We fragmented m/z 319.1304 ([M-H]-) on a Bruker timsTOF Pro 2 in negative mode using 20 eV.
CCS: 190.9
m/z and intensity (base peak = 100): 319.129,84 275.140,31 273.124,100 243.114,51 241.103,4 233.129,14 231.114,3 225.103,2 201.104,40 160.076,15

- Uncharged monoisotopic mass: 320.1372
- The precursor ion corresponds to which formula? C16H19N2O5-
- Key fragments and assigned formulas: 275.140 C15H19N2O3-, 273.124 C15H17N2O3-, 243.114 C14H15N2O2-, 233.129 C13H17N2O2-, 231.114 C13H15N2O2-, 201.104 C12H13N2O-, 160.076 C10H10NO-
- Which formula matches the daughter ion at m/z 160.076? C10H10NO-
- Which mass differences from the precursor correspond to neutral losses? CO2 (carbon dioxide) to 275.140; CH2O2 (formic acid (or H2O + CO)) to 273.124
- Molecular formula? C16H20N2O5
- Degree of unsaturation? 8
- Functional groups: carboxylic acid, amide, methoxy, benzene ring
- 2D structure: N(CCOC)(CC(=O)O)C(=O)c1ccc2c(c1)CCN2C(C)=O
